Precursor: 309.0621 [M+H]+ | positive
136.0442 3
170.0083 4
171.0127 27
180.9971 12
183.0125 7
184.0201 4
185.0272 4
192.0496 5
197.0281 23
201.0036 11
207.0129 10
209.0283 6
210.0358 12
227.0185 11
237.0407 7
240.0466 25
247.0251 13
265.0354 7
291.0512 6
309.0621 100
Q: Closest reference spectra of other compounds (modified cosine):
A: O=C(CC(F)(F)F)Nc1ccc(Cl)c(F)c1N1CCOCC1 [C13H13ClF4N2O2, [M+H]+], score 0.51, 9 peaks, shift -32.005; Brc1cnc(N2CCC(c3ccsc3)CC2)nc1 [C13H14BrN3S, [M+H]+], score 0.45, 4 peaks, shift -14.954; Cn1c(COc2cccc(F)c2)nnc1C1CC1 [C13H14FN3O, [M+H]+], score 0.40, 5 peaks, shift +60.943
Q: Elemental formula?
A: C12H12ClF3N2O2
Q: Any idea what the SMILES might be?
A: O=C(Nc1ccc(Cl)c(F)c1N1CCOCC1)C(F)F
Q: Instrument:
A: Bruker timsTOF Pro 2
Q: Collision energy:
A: stepped 20/40/60 eV
Q: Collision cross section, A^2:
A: 158.9
